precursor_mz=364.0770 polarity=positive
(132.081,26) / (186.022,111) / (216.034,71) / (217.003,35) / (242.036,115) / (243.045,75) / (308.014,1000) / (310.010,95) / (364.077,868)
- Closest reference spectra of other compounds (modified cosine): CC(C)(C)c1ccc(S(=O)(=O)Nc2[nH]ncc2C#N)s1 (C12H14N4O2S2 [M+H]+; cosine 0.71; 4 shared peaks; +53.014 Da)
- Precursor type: [M+Na]+
- So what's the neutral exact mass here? 341.0868
- Which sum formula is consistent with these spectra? C14H19N3O3S2
- Determine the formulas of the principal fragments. 308.014 C10H11N3NaO3S2+; 242.036 C10H9N3NaOS+
- Can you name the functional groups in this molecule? amide; sulfone; thiophene; pyrazole
- Propose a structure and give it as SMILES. CC(C)(C)S(=O)(=O)CCNC(=O)c1cc(-c2cccs2)n[nH]1
- MS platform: Bruker timsTOF Pro 2
- Energy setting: stepped 20/40/60 eV
- CCS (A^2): 189.8
